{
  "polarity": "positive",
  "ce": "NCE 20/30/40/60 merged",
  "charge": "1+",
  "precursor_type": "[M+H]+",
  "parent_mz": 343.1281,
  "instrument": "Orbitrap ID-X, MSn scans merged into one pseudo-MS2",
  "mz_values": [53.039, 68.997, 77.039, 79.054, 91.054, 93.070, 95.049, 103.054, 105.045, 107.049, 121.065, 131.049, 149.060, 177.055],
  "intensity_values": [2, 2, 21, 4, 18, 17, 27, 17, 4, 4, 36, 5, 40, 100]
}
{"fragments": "177.055 C10H9O3+, 149.060 C9H9O2+, 121.065 C8H9O+", "formula": "C18H18N2O5", "groups": "carboxylic acid; amide; benzene ring", "smiles": "C1COc2ccc(C(NC(=O)c3noc4c3CCCC4)C(=O)O)cc21"}
